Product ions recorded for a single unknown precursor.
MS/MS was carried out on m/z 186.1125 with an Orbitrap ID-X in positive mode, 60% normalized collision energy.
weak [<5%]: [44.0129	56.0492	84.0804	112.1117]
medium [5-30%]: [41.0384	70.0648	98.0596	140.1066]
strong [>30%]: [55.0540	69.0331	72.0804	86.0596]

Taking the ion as [M+H]+, the neutral mass is 186.1125 - 1.0073 = 185.1052 Da.
Candidate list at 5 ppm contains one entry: C9H15NO3 (+0.2 ppm, RDBE 3).
Fragment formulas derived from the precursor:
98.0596 C5H8NO+, loss of C4H8O2
86.0596 C4H8NO+, loss of C5H8O2
72.0804 C4H10N+, loss of C5H6O3; valine immonium
70.0648 C4H8N+, loss of C5H8O3; pyrrolinium (proline/pyrrolidine immonium)
69.0331 C4H5O+, loss of C5H11NO2
55.0540 C4H7+, loss of C5H9NO3
41.0384 C3H5+, loss of C6H11NO3
ID: CC(C)C(C(=O)O)N1CCCC1=O  FORMULA: C9H15NO3
